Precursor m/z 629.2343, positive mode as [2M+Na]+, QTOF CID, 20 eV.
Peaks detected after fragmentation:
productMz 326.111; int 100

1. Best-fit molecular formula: C15H17N3O4
